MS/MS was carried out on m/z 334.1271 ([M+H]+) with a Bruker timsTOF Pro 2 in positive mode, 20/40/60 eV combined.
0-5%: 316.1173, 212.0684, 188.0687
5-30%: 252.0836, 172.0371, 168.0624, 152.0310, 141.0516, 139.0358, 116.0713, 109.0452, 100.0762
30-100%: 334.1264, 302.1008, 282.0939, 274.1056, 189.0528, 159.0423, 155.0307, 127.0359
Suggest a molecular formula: C15H18F3NO4
Propose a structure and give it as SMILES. COC(C(=O)N1CC(O)CC1CO)c1ccccc1C(F)(F)F
Compound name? 1-[(2S,4S)-4-hydroxy-2-(hydroxymethyl)pyrrolidin-1-yl]-2-methoxy-2-[2-(trifluoromethyl)phenyl]ethan-1-one
